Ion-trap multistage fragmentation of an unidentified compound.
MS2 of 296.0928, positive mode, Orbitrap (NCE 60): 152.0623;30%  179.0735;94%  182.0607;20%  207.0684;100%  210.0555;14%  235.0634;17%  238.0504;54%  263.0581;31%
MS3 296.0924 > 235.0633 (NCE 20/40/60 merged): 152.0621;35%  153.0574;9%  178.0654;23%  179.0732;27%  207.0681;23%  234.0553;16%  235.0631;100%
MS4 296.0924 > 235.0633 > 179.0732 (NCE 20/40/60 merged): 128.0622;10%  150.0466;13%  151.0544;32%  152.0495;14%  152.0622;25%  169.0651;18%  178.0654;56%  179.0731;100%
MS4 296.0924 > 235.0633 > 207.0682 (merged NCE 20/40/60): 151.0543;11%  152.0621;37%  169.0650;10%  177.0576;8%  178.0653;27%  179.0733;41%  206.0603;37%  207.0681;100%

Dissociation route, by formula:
C17H14NO4+ -(C2H5O2)-> C15H9NO2+ -(C2O2)-> C13H9N+
C17H14NO4+ -(C2H5O2)-> C15H9NO2+ -(CO)-> C14H9NO+
ADDUCT: [M+H]+
FORMULA: C17H13NO4
SMILES: c1ccc2c(c1)cc1c3c(c(OC)c(OC)c(O)c32)C(=O)N1
NAME: Piperolactam D
MAIN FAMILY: Piperaceae
